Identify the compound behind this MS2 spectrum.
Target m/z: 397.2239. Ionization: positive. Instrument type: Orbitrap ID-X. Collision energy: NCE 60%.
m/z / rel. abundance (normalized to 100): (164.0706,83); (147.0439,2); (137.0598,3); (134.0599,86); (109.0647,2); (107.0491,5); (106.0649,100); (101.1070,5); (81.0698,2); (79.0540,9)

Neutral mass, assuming [M+H]+: 397.2239 - 1.0073 = 396.2166 Da.
At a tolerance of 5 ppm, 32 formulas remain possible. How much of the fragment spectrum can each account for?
C22H28N4O3 +1.2 ppm, 100%
C19H29FN4O4 -1.7 ppm, 100%
C20H33N2O4P -3.0 ppm, 100%
Parsimony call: C22H28N4O3 (+1.2 ppm, RDBE 11) beats C19H29FN4O4, which covers the fragments equally but needs more heteroatom kinds.
The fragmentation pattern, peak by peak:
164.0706 C9H10NO2+, loss of C13H19N3O
137.0598 C8H9O2+, loss of C14H20N4O
134.0599 C8H8NO+, loss of C14H21N3O2
107.0491 C7H7O+, loss of C15H22N4O2
106.0649 C7H8N+, loss of C15H21N3O3
101.1070 C5H13N2+, loss of C17H16N2O3
79.0540 C6H7+, loss of C16H22N4O3
Verdict: N(C(=O)NCC(c1ccc2c(c1)OCO2)N1CCN(C)CC1)c1ccc(C)cc1 (formula C22H28N4O3).
Positional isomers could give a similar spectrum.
